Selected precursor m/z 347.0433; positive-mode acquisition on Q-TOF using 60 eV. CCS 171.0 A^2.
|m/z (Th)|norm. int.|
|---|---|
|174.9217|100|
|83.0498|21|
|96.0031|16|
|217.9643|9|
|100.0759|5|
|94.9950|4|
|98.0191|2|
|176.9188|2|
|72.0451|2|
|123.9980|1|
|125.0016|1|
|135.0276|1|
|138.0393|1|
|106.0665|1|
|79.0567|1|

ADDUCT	[M+H]+
NEUTRAL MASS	346.0351
PRECURSOR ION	C13H20BrN2O2S+
FORMULA	C13H19BrN2O2S
RDBE	5
GROUPS	amide; tertiary amine; thiophene; aryl bromide
SMILES	C(C(=O)NCC1CCCO1)(c1cc(Br)cs1)N(C)C
